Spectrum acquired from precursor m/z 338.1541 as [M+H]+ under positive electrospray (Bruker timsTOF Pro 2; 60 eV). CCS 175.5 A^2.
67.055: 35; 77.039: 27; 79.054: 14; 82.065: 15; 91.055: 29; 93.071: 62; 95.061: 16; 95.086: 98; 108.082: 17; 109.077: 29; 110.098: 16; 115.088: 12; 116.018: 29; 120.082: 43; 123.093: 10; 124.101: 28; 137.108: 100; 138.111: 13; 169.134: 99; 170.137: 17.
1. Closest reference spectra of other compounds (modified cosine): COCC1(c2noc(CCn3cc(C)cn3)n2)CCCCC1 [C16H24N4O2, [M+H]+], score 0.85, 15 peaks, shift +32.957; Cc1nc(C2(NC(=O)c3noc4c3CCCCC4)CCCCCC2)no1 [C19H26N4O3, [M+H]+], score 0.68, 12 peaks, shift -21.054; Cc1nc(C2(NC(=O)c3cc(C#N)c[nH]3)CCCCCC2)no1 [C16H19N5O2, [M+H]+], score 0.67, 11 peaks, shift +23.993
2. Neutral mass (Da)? 337.1460
3. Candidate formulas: C16H23N3O3S (+2.4 ppm), C19H19F4N (+4.3 ppm), C11H24ClN7OS (+4.9 ppm); 47 CHNOPSFCl formulas within 10 ppm
4. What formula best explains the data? C16H23N3O3S
5. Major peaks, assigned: 169.134 C9H17N2O+; 137.108 C8H13N2+; 116.018 C4H6NOS+; 109.077 C6H9N2+; 95.086 C7H11+; 93.071 C7H9+; 91.055 C7H7+; 67.055 C5H7+
6. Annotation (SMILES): C(Cn1c(C)csc1=O)c1nc(C2(COC)CCCCC2)no1
